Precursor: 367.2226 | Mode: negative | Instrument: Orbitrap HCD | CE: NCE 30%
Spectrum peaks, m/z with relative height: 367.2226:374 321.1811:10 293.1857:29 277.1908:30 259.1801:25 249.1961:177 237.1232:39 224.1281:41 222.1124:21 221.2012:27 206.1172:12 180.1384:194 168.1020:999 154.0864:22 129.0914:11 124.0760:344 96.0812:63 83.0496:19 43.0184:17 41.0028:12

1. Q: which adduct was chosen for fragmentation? [M-H]-
2. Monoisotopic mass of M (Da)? 368.2311
3. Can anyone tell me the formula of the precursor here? C19H31N2O5-
4. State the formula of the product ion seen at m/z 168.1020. C9H14NO2-
5. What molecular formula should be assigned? C19H32N2O5
6. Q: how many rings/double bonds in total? 5
7. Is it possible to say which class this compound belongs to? Carboxylic acids and derivatives / Amino acids, peptides, and analogues
8. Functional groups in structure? carboxylic acid; ester; amide; secondary amine; pyrrolidine
9. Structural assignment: O=C(O)C1CC2CCCCC2N1C(=O)C(C)NC(CCC)C(=O)OCC
10. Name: Perindopril
